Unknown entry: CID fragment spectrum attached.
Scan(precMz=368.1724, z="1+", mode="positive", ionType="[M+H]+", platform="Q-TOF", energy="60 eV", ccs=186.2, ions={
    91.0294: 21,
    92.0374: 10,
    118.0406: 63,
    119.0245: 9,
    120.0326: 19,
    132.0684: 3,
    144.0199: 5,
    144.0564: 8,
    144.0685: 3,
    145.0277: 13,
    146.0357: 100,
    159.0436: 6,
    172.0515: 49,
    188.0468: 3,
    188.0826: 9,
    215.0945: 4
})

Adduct [M+H]+ -> M = 368.1724 - 1.0073 = 367.1651 Da
We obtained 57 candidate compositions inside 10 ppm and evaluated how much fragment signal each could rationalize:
C16H22FN5O4 -1.2 ppm, 100%
C19H21N5O3 +1.9 ppm, 100%
C17H26N3O4P -2.6 ppm, 100%
C14H22ClN9O +4.2 ppm, 100%
Tied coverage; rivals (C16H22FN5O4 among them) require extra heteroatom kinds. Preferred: C19H21N5O3, +1.9 ppm, RDBE 12.
Breaking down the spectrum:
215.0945 C11H11N4O+, loss of C8H11NO2
159.0436 C10H7O2+, loss of C9H15N5O
146.0357 C7H4N3O+, loss of C12H18N2O2
144.0199 C7H2N3O+, loss of C12H20N2O2
118.0406 C6H4N3+, loss of C13H18N2O3
Putative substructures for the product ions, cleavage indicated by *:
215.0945 *c1cnn2c(C(=O)NCC(*)CC)ccnc12
118.0406 *c1cnn2c(*)ccnc12
Candidate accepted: CCC(CNC(=O)c1ccnc2c(C(N)=O)cnn12)Oc1cccc(C)c1, C19H21N5O3.
